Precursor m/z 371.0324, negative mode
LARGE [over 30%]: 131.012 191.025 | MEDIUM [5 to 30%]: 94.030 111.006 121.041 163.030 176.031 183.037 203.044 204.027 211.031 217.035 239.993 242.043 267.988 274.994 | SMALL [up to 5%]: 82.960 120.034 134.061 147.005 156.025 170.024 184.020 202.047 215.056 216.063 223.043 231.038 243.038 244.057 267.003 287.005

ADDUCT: [M-H]-
NEUTRAL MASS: 372.0392
FORMULA: C15H11F3N2O4S
FRAGMENTS: 134.061 C8H8NO-, 131.012 C6H2F3-, 121.041 C6H5N2O-, 111.006 C6HF2-
GROUPS: lactam; aniline nitrogen; sulfonamide; benzene ring; aryl fluoride
SMILES: CC1Oc2ccc(NS(=O)(=O)c3ccc(F)c(F)c3F)cc2NC1=O
INSTRUMENT: Bruker timsTOF Pro 2
COLLISION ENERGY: 60 eV
CCS: 176.9
